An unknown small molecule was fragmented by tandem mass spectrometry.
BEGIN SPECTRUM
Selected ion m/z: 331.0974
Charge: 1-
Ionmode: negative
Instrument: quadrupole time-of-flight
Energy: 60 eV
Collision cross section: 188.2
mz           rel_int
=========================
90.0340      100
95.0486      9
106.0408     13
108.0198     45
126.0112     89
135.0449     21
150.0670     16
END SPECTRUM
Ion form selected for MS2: [M-H]-. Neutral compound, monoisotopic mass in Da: 332.1040. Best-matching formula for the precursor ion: C16H16ClN4O2-. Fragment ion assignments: 126.0112 C6H5ClN-, 108.0198 C4H2N3O-, 90.0340 C6H4N-. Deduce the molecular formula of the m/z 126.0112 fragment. C6H5ClN-. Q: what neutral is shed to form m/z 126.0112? C10H11N3O2. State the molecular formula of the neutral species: C16H17ClN4O2. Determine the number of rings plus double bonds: 10. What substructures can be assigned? amide, lactam, benzene ring, pyrazole, aryl chloride. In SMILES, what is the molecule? Cn1cc(N2CC(C(=O)Nc3ccccc3Cl)CCC2=O)cn1.
